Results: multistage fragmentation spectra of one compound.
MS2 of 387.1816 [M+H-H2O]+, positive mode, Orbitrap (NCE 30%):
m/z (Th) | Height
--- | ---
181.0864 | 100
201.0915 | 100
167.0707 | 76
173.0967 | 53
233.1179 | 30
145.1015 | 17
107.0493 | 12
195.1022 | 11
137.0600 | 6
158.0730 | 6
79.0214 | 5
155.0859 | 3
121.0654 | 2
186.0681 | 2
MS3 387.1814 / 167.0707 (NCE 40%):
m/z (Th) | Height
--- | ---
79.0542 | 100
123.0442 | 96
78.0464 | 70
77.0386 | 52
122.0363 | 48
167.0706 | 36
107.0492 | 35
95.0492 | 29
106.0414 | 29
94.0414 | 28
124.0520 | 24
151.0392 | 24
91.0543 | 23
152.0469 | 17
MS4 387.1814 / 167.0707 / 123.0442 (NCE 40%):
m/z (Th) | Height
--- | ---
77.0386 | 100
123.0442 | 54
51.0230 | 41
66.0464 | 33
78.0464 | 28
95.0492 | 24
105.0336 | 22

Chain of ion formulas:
C22H27O6+, minus C13H16O3 gives C9H11O3+, minus C2H4O gives C7H7O2+
FORMULA	C22H28O7
NP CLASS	Shikimates and Phenylpropanoids > Lignans > Furanoid lignans
SMILES	COc1cc(C2OC(c3cc(OC)c(O)c(OC)c3)C(C)C2C)cc(OC)c1O
NAME	Fragransin B2
